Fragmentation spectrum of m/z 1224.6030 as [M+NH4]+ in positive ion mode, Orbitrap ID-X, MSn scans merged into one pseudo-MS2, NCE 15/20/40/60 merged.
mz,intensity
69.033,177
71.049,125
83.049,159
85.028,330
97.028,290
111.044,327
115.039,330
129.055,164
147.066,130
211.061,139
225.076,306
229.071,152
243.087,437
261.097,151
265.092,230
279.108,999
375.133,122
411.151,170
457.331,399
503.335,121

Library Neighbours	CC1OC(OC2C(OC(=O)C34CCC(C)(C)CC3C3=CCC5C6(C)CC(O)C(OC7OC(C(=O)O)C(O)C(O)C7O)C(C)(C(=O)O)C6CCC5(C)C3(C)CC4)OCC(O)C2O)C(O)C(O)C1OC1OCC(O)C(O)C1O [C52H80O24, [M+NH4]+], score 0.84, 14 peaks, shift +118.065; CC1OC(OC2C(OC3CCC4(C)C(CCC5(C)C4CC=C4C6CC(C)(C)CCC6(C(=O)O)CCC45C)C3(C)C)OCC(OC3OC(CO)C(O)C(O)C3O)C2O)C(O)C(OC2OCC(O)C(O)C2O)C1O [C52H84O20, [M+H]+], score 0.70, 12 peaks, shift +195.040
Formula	C57H90O27
Class	Prenol lipids / Terpene glycosides
Smiles	CC1OC(OC2C(OC(=O)C34CCC(C)(C)CC3C3=CCC5C6(C)CC(O)C(OC7OC(CO)C(O)C(O)C7OC7OCC(O)C(O)C7O)C(C)(C(=O)O)C6CCC5(C)C3(C)CC4)OCC(O)C2O)C(O)C(O)C1OC1OCC(O)C(O)C1O
